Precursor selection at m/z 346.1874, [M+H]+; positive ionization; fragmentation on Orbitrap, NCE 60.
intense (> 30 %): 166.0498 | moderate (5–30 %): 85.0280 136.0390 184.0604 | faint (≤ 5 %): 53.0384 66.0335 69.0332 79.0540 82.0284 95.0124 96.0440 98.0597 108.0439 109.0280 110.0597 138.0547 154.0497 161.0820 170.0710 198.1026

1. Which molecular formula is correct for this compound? C17H23N5O3
2. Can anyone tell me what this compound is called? 3-[4-(5-ETHYL-4H-1,2,4-TRIAZOL-3-YL)PIPERIDINE-1-CARBONYL]-2,6-DIMETHOXYPYRIDINE
3. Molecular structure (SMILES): CCc1nc(C2CCN(C(=O)c3ccc(OC)nc3OC)CC2)n[nH]1
